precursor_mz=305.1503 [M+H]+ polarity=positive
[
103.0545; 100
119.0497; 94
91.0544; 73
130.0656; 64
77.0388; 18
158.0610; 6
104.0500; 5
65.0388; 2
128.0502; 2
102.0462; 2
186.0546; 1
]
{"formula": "C16H20N2O4", "fragments": "158.0610 C10H8NO+; 130.0656 C9H8N+; 91.0544 C7H7+; 77.0388 C6H5+", "diagnostic_ions": "77.0388 = phenyl", "name": "N-(2-hydroxy-3-methoxypropyl)-N-methyl-5-(4-methylphenyl)-1,3-oxazole-4-carboxamide", "smiles": "O=C(c1ncoc1-c1ccc(C)cc1)N(C)CC(O)COC", "instrument": "Bruker timsTOF Pro 2", "collision_energy": "60 eV", "ccs": "169.4"}
